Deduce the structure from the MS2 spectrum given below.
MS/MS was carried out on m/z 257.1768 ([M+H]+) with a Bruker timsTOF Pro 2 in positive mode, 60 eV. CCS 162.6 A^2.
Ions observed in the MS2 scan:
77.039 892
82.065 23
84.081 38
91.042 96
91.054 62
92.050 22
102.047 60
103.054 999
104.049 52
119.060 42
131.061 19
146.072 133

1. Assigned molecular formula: C15H20N4
2. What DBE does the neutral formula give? 8
3. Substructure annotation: tertiary amine; benzene ring
4. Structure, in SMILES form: CCN(Cc1ncn(-c2ccccc2)n1)CC1CC1
5. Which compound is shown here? (cyclopropylmethyl)(ethyl)[(1-phenyl-1H-1,2,4-triazol-3-yl)methyl]amine
